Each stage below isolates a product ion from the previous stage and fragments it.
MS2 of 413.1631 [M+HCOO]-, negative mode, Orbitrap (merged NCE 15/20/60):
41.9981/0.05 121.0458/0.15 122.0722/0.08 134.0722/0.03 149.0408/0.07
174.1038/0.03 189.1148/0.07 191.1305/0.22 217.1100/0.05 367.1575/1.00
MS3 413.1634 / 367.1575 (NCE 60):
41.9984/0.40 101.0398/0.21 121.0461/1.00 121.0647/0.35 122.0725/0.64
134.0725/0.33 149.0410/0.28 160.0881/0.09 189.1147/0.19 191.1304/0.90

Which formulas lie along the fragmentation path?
C21H22FN4O4-, minus CH2O2 gives C20H20FN4O2-
{"formula": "C20H21FN4O2", "smiles": "Cc1c(C(=O)N2CCCC(c3n[nH]c(C4CC4)n3)C2)oc2ccc(F)cc12"}
